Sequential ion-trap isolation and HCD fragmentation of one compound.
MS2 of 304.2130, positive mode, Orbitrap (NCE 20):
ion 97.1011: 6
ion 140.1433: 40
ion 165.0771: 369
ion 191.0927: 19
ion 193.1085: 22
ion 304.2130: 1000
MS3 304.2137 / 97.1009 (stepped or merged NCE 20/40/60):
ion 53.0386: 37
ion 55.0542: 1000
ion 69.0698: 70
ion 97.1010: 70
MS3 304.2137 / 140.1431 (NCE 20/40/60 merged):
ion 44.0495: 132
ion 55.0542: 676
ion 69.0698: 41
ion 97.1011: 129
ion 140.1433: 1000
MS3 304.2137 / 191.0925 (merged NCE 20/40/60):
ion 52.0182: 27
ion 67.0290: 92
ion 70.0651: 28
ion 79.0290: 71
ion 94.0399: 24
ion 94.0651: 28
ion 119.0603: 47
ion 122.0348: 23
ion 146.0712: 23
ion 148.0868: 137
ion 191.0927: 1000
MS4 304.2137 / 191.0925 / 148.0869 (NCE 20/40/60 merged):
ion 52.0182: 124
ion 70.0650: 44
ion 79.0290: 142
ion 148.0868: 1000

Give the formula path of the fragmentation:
C16H26N5O+, minus C9H13N5O gives C7H13+
C16H26N5O+, minus C7H8N4O gives C9H18N+
C16H26N5O+, minus C7H15N gives C9H11N4O+, minus CHNO gives C8H10N3+
- What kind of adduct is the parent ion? [M+H]+
- Chemical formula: C16H25N5O
- Proposed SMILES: NC(=O)c1cc(N2CCN(CC3CCCCC3)CC2)ncn1
